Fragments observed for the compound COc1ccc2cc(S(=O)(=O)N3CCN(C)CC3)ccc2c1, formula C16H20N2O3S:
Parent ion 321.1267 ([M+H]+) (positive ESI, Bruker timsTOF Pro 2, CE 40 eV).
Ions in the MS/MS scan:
BIG PEAKS (above 30% of base peak) at m/z 157.065.
MID-SIZE PEAKS (5-30%) at m/z 99.092 / 100.100 / 142.042 / 145.066 / 173.060.
SMALL PEAKS (below 5%) at m/z 70.065 / 127.055 / 128.062 / 129.069 / 185.071.
